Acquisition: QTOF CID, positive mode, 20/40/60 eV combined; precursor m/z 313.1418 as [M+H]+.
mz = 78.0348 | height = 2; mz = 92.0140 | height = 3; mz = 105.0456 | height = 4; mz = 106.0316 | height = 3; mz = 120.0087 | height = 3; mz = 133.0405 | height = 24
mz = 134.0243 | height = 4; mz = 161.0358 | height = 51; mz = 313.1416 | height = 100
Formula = C15H16N6O2
Groups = amide, pyridine
Smiles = c1(C(=O)N2CCn3c(CC)nnc3C2)cnc2onc(C)c2c1
Name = 3-ethyl-7-{3-methyl-[1,2]oxazolo[5,4-b]pyridine-5-carbonyl}-5H,6H,7H,8H-[1,2,4]triazolo[4,3-a]pyrazine
